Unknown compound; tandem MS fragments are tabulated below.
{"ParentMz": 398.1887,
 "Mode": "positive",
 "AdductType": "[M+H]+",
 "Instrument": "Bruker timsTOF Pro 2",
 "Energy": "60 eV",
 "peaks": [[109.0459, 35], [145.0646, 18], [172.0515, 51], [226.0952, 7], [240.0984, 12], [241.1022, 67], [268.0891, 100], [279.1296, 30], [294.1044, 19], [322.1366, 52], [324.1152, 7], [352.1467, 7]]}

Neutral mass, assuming [M+H]+: 398.1887 - 1.0073 = 397.1814 Da.
10 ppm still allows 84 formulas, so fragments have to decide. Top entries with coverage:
C15H30ClFN5O2P +1.1 ppm, 91%
C14H23N9O5 -2.0 ppm, 91%
C22H24FN3O3 +3.2 ppm, 97%
Result: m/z 109.0459 explained (C7H6F+, C22H24FN3O3); not explained (C14H23N9O5).
Formula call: C22H24FN3O3 | +3.2 ppm | RDBE 12
Interpretation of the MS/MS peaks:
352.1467 C20H19FN3O2+, loss of C2H6O
324.1152 C18H15FN3O2+, loss of C4H10O
322.1366 C19H17FN3O+, loss of C3H8O2
294.1044 C17H13FN3O+, loss of C5H12O2
268.0891 C15H11FN3O+, loss of C7H14O2
109.0459 C7H6F+, loss of C15H19N3O3; fluorobenzyl
Annotation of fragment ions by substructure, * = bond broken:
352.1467 *C1(C(=O)Nc2ccc3[nH]c(Cc4ccc(F)cc4)nc3c2)CCOCC1
324.1152 *C(*)(COC)C(=O)Nc1ccc2[nH]c(Cc3ccc(F)cc3)nc2c1
268.0891 *C(=O)Nc1ccc2[nH]c(Cc3ccc(F)cc3)nc2c1
109.0459 *Cc1ccc(F)cc1
Identification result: N-{2-[(4-fluorophenyl)methyl]-1H-1,3-benzodiazol-5-yl}-4-(methoxymethyl)oxane-4-carboxamide (C22H24FN3O3) with SMILES COCC1(C(=O)Nc2ccc3[nH]c(Cc4ccc(F)cc4)nc3c2)CCOCC1.
